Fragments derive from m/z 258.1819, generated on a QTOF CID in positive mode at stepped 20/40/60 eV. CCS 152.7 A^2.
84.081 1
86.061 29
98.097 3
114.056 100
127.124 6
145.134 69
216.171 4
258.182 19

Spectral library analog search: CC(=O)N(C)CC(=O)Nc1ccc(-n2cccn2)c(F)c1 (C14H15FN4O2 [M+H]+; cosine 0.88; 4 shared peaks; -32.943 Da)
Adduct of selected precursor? [M+H]+
Which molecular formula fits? C12H23N3O3
Which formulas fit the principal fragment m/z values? 216.171 C10H22N3O2+; 145.134 C7H17N2O+; 127.124 C7H15N2+; 114.056 C5H8NO2+; 86.061 C4H8NO+
Which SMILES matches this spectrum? CC(=O)N(C)CC(=O)N1CCN(CC(C)O)CC1
